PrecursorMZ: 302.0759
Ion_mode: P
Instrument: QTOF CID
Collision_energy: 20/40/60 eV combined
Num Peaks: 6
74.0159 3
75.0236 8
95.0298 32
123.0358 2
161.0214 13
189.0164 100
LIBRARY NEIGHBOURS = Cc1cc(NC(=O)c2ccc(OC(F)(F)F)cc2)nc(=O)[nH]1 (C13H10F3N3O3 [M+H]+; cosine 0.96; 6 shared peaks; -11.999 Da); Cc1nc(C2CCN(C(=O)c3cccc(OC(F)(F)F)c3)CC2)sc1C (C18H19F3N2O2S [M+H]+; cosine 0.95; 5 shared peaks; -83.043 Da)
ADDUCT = [M+H]+
FORMULA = C12H10F3N3O3
FRAGMENTS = 189.0164 C8H4F3O2+, 161.0214 C7H4F3O+
GROUPS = amide; benzene ring; trifluoromethyl
SMILES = Cc1noc(CNC(=O)c2cccc(OC(F)(F)F)c2)n1
NAME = N-[(3-methyl-1,2,4-oxadiazol-5-yl)methyl]-3-(trifluoromethoxy)benzamide
